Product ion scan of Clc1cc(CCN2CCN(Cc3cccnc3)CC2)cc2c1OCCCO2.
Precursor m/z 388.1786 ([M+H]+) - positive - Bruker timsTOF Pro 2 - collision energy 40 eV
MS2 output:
m/z       INTENSITY assignment
70.066    9         C4H8N+
92.050    15        C6H6N+
94.066    5         C6H8N+
97.077    9         C5H9N2+
98.084    7         C5H10N2+
99.092    44        C5H11N2+
125.016   12        C7H6Cl+
141.011   9         C7H6ClO+
147.091   36        C9H11N2+
153.011   15        C8H6ClO+
155.026   5         C8H8ClO+
169.006   13        C8H6ClO2+
170.013   7
171.021   8         C8H8ClO2+
176.084   8
183.021   46        C9H8ClO2+
190.134   100       C11H16N3+
211.053   95        C11H12ClO2+
295.121   9         C15H20ClN2O2+
388.179   10        C21H27ClN3O2+
Ion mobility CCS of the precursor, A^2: 196.2
